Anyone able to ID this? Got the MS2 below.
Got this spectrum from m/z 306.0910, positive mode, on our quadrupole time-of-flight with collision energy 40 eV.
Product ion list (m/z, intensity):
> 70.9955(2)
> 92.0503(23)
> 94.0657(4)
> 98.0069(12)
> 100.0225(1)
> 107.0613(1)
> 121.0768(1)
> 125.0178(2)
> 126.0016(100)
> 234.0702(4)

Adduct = [M+H]+
Formula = C14H15N3O3S
Smiles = c1(CN(CCC(=O)O)C(=O)c2scnc2C)cccnc1
